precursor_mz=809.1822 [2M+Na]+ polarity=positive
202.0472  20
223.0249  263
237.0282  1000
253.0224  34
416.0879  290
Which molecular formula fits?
C20H15N3O6
What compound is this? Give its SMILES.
COc1ccc(-c2nonc2NC(=O)c2cc3ccccc3oc2=O)cc1OC
MS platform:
Bruker timsTOF Pro 2
Energy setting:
60 eV
Collision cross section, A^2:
282.8
